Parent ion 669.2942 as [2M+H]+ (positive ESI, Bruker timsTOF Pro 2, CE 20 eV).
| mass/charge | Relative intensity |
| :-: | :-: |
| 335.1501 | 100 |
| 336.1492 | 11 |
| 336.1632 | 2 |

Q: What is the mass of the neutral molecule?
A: 334.1430
Q: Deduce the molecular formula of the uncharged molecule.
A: C19H18N4O2
Q: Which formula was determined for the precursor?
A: C38H37N8O4+
Q: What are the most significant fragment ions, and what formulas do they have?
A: 335.1501 C19H19N4O2+
